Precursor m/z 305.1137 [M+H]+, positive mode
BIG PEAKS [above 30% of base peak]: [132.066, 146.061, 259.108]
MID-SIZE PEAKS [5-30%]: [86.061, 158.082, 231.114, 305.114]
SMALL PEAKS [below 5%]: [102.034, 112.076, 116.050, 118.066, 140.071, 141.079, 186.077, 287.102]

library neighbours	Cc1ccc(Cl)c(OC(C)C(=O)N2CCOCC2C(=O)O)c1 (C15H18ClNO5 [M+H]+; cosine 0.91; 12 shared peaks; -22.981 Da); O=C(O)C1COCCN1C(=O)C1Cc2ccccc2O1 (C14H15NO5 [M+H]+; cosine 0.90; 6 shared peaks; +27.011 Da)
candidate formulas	C21H14F2 (+0.2 ppm), C15H16N2O5 (+1.7 ppm), C8H19ClF2N6S (+5.2 ppm), C15H16F4O2 (-7.3 ppm), C12H20N2O5S (-9.4 ppm); 50 CHNOPSFCl formulas within 10 ppm
formula	C15H16N2O5
precursor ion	C15H17N2O5+
neutral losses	CH2O2 (formic acid (or H2O + CO)) to 259.108
smiles	CC(Oc1cccc(C#N)c1)C(=O)N1CCOCC1C(=O)O
instrument	Bruker timsTOF Pro 2
collision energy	20 eV
ccs	171.4
